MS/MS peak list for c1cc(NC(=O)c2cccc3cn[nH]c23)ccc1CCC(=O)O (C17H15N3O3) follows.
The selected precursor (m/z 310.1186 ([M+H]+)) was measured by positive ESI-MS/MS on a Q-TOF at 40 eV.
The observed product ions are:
292.109:21 145.040:999 117.045:290 90.034:97
